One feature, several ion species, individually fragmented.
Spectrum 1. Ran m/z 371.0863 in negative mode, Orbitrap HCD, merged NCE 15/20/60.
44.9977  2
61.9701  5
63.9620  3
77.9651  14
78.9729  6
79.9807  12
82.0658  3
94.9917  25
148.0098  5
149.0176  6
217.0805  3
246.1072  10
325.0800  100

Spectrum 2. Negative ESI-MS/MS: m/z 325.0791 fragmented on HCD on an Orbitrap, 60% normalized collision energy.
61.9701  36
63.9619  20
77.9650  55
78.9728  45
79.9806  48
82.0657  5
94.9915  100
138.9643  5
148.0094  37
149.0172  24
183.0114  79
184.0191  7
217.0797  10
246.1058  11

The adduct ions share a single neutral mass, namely 326.0881 from 371.0863 as [M+HCOO]-; 326.0864 from 325.0791 as [M-H]-.
Formula: C13H18N4O2S2
Fragments: from the [M+HCOO]- precursor, 325.0800 C13H17N4O2S2-, 246.1072 C13H16N3S-, 94.9917 H3N2O2S-, 79.9807 H2NO2S-, 77.9651 NO2S-
Smiles: NS(=O)(=O)NCC1CCCN(c2nc3ccccc3s2)C1
